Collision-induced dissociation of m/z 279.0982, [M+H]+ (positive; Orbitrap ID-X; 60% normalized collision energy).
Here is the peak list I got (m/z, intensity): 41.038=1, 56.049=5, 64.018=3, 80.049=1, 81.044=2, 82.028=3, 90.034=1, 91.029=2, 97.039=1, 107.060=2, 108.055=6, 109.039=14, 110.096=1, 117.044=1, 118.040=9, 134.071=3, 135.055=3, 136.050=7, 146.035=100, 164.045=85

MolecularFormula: C14H10N6O
Groups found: amide; benzene ring; pyrazole; pyrimidine
Putative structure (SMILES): O=C(Nc1ccc2cn[nH]c2c1)c1cnn2cccnc12
